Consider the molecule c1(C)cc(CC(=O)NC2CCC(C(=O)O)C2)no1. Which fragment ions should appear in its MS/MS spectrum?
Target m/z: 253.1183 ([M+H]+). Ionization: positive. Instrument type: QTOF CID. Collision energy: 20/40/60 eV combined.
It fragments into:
[84.0445,26] <C4H6NO+>;[96.0445,192] <C5H6NO+>;[112.0763,1000] <C6H10NO+>;[113.0602,22] <C6H9O2+>;[123.0557,457] <C6H7N2O+>;[124.0400,611] <C6H6NO2+>;[141.0664,20] <C6H9N2O2+>;[235.1084,459] <C12H15N2O3+>;[253.1195,88] <C12H17N2O4+>
CCS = 155.6
